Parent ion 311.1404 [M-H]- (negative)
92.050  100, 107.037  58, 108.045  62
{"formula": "C18H20N2O3", "fragments": "108.045 C6H6NO-; 107.037 C6H5NO-; 92.050 C6H6N-", "smiles": "O=C(Nc1ccccc1)Nc1ccccc1OCC1CCCO1", "instrument": "Orbitrap ID-X", "collision_energy": "NCE 60"}
